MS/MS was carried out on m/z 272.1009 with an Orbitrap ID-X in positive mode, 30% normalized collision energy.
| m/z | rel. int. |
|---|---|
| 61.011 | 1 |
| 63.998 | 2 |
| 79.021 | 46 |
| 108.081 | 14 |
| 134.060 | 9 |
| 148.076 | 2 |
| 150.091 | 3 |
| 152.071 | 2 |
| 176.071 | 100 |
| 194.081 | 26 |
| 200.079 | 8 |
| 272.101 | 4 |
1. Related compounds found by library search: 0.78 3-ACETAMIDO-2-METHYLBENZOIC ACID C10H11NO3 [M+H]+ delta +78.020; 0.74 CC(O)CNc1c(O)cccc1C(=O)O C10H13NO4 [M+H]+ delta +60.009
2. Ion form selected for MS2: [M+Na]+
3. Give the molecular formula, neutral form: C12H15N3O3
4. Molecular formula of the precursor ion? C12H15N3NaO3+
5. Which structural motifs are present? carboxylic acid, pyridine, pyrazole
6. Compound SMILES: C(Cn1c(=O)cc(C)c2c(C)n(C)nc21)C(=O)O
